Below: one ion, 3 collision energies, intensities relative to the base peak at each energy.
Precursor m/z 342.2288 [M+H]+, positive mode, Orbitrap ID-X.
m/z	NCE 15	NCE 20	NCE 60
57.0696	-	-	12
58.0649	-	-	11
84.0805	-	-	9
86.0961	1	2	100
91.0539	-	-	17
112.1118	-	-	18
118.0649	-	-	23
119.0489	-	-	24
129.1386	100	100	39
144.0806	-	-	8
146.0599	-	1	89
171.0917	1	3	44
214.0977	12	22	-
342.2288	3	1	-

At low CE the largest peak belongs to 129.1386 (C7H17N2+); by high CE, 86.0961 (C5H12N+) is largest.
1. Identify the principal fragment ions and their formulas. 214.0977 C12H12N3O+, 171.0917 C11H11N2+, 146.0599 C9H8NO+, 129.1386 C7H17N2+, 119.0489 C8H7O+, 118.0649 C8H8N+, 112.1118 C7H14N+, 91.0539 C7H7+
2. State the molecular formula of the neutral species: C19H27N5O
3. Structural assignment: CC1(C)CN(C(=O)NCc2ccccc2Cn2cccn2)CCCN1
